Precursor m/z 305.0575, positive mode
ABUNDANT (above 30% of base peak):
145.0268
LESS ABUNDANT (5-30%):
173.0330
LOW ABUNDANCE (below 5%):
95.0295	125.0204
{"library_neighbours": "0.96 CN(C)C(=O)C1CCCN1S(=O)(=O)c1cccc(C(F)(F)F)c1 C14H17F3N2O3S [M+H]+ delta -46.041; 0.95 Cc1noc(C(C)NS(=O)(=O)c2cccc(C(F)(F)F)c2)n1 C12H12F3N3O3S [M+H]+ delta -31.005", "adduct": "[M+H-CH3OH]+", "formula": "C13H15F3N2O3S", "precursor_ion": "C12H12F3N2O2S+", "fragments": "145.0268 C7H4F3+", "smiles": "COCCN(CCC#N)S(=O)(=O)c1cccc(C(F)(F)F)c1", "instrument": "Bruker timsTOF Pro 2", "collision_energy": "40 eV", "ccs": "158.9"}
